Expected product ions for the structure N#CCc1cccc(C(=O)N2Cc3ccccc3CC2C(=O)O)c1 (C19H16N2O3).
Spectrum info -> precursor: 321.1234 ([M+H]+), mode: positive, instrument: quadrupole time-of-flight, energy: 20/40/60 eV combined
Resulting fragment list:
[[89.039, 20] [116.050, 56] [130.065, 7] [132.081, 30] [144.045, 100] [275.119, 14]]
Collision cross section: 175.7
